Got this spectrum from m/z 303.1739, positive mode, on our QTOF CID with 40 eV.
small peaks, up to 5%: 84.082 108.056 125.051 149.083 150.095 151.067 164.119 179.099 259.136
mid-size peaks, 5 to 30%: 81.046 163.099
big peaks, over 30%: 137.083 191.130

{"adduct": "[M+H]+", "formula": "C15H19FN6", "smiles": "CNc1cc(N2CCCC2CNc2ccc(F)cn2)ncn1"}
